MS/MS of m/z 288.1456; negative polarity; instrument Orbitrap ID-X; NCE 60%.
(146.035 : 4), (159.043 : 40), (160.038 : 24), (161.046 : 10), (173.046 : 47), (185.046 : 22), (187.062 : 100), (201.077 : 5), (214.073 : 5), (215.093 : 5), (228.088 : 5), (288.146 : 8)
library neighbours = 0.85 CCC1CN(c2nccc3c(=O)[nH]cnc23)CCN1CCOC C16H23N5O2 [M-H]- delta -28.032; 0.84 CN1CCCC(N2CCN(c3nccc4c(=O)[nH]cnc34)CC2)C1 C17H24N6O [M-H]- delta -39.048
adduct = [M-H]-
formula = C14H19N5O2
fragments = 215.093 C11H11N4O-, 214.073 C10H8N5O-, 187.062 C9H7N4O-, 185.046 C9H5N4O-, 173.046 C8H5N4O-, 161.046 C7H5N4O-, 160.038 C7H4N4O-, 159.043 C8H5N3O-
groups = methoxy; tertiary amine; pyridine; piperazine; pyrimidine
smiles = COCCN1CCN(c2nccc3c(=O)[nH]cnc23)CC1
